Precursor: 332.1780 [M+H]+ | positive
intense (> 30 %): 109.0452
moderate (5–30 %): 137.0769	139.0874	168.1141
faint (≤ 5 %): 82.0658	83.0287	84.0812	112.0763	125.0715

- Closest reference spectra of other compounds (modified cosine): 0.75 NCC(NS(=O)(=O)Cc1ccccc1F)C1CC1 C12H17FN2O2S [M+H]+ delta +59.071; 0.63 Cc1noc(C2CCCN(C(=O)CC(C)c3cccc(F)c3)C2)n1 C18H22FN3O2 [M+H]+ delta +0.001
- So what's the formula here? C18H22FN3O2
- Any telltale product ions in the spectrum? 109.0452 = fluorobenzyl, 84.0812 = tetrahydropyridinium (piperidine type)
- Enter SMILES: Cc1noc(C2CCCN(C(=O)C(C)Cc3cccc(F)c3)C2)n1
- Library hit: 3-(3-fluorophenyl)-2-methyl-1-[3-(3-methyl-1,2,4-oxadiazol-5-yl)piperidin-1-yl]propan-1-one
- Instrument: Bruker timsTOF Pro 2
- Collision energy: 40 eV
- CCS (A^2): 170.7
